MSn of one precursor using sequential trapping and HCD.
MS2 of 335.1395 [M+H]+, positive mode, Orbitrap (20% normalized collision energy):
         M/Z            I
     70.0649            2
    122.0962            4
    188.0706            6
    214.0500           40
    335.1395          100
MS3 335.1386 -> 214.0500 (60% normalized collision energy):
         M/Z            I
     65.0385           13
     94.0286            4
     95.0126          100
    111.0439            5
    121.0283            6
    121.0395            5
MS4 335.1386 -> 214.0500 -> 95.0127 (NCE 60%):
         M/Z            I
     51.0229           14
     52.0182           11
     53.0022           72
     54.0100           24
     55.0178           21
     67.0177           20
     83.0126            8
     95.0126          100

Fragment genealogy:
C20H19N2O3+ -(C8H11N)-> C12H8NO3+ -(C7H5NO)-> C5H3O2+
formula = C20H18N2O3
smiles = c1(C)cc(C)cc(NC(=O)c2ccc(NC(=O)c3ccco3)cc2)c1
